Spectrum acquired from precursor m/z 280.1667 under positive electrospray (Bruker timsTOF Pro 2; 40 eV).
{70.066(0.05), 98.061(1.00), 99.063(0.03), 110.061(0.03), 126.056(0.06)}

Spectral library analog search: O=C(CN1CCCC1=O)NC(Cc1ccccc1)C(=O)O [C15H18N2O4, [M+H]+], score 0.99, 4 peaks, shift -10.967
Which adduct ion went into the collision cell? [M+H]+
Which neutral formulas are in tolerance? C12H26NO4P (-1.9 ppm), C13H26ClNO3 (-2.5 ppm), C14H21N3O3 (+4.1 ppm), C12H23F2N3S (+4.8 ppm); 11 CHNOPSFCl formulas within 10 ppm
What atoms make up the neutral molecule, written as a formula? C14H21N3O3
Fragmentation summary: 126.056 C6H8NO2+; 98.061 C5H8NO+; 70.066 C4H8N+
Report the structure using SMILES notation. CN(C)C(CNC(=O)CN1CCCC1=O)c1ccco1
